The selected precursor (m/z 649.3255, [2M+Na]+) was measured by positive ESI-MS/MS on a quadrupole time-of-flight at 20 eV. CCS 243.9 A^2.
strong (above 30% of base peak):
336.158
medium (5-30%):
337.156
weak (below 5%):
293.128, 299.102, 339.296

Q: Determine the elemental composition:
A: C19H23NO3
